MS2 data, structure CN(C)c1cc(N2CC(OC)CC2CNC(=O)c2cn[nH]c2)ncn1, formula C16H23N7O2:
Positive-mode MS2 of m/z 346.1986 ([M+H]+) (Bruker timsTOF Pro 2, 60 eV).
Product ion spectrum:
mass	rel_int
82.0654	9.7
95.0245	53.3
95.0610	36.0
109.0639	12.6
123.0746	18.3
136.0873	12.0
139.0983	14.1
149.0830	8.4
151.0987	36.2
162.0936	14.4
163.0985	100.0
177.1140	8.3
179.0938	33.3
189.1144	8.7
203.1301	55.9
235.1565	37.7
CCS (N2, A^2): 186.2
